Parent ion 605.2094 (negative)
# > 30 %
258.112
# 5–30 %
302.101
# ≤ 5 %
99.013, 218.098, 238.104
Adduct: [2M-H]-
Neutral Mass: 303.1082
Formula: C14H16F3NO3
Fragments: 302.101 C14H15F3NO3-
Smiles: CC(C)(C(=O)O)c1ccc(NC(=O)CCC(F)(F)F)cc1
Name: 2-methyl-2-[4-(4,4,4-trifluorobutanamido)phenyl]propanoic acid
Instrument: Bruker timsTOF Pro 2
Collision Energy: stepped 20/40/60 eV
Ccs: 235.7
